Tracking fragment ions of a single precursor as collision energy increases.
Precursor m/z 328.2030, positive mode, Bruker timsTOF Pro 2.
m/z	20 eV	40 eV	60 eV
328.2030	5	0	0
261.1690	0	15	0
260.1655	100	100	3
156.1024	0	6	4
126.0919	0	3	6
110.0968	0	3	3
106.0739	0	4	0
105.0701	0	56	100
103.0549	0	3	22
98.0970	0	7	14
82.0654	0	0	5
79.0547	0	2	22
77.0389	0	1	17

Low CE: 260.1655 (C16H22NO2+) most intense. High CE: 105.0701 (C8H9+) most intense.
1. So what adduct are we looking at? [M+H]+
2. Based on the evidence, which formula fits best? C19H25N3O2
3. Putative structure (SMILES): O=C(COCCc1ccccc1)N1CCCCC1Cn1cccn1
